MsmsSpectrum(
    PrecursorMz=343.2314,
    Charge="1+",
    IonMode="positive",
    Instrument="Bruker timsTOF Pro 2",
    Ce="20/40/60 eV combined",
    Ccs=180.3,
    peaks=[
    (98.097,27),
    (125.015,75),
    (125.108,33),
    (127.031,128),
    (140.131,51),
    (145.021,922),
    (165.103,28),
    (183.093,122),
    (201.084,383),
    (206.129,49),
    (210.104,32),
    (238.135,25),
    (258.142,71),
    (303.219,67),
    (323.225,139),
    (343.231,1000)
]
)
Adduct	[M+H]+
Formula	C17H28F2N4O
Smiles	CC(C)Cn1cc(C(F)F)c(C(=O)N2CCCN(C(C)C)CC2)n1
Name	1-[4-(difluoromethyl)-1-(2-methylpropyl)-1H-pyrazole-3-carbonyl]-4-(propan-2-yl)-1,4-diazepane
